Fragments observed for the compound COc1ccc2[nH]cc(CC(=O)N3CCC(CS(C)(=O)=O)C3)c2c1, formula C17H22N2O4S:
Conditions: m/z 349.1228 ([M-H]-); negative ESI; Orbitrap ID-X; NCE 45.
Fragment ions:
63.962	13
78.986	45
93.002	2
144.046	100
241.099	3
254.106	3
255.114	8
333.092	4
334.100	29
